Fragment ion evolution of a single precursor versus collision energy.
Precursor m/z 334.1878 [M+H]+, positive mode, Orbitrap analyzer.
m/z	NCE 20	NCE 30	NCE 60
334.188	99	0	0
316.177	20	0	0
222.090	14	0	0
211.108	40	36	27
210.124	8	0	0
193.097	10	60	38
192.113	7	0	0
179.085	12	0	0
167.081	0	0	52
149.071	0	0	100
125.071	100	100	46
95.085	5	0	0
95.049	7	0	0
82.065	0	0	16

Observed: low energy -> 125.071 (C6H9N2O+) base peak; high energy -> 149.071 (C8H9N2O+) base peak.
- Fragment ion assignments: 316.177 C16H22N5O2+; 193.097 C10H13N2O2+; 167.081 C8H11N2O2+; 149.071 C8H9N2O+; 125.071 C6H9N2O+; 82.065 C5H8N+
- Predicted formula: C16H23N5O3
- Output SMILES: CC1=NNC(=O)C1CCNC(=O)c1nn(C)c2c1CC(C)OC2C
